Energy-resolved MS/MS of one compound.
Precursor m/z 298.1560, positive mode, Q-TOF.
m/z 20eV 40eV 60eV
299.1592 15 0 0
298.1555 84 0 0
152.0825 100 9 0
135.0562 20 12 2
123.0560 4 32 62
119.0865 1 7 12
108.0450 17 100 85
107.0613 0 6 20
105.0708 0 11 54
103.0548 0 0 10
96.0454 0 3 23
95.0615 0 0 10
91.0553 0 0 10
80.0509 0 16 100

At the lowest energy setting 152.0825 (C7H10N3O+) is the base peak; at the highest, 80.0509 (C5H6N+) is.
ADDUCT: [M+H]+
FRAGMENTS: 152.0825 C7H10N3O+, 135.0562 C7H7N2O+, 123.0560 C6H7N2O+, 119.0865 C9H11+, 108.0450 C6H6NO+, 107.0613 C6H7N2+, 105.0708 C8H9+, 96.0454 C5H6NO+
FORMULA: C17H19N3O2
SMILES: Cc1ccccc1CCC(=O)N1CCc2nc[nH]c(=O)c2C1
NAME: 6-[3-(2-methylphenyl)propanoyl]-3H,4H,5H,6H,7H,8H-pyrido[4,3-d]pyrimidin-4-one
